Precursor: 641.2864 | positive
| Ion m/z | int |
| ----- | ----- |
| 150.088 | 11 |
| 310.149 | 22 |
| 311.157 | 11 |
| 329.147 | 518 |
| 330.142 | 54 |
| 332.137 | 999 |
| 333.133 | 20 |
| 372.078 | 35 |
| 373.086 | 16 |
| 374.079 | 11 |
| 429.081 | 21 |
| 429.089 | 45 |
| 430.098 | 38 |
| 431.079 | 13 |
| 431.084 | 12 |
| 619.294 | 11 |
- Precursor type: [2M+Na]+
- Which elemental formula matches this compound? C18H19N3O2
- Unsaturation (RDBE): 11
- Which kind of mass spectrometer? Bruker timsTOF Pro 2
- Which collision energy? 20 eV
